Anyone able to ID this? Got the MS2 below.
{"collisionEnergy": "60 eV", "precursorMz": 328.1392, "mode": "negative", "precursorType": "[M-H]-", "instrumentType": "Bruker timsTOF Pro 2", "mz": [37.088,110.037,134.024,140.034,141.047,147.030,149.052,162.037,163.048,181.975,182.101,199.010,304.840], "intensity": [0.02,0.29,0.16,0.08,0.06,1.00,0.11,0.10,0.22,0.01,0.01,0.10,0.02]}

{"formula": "C14H18F3N5O", "smiles": "Cc1noc(C2CN(Cc3ccc(C(F)(F)F)[nH]3)CCN2C)n1"}
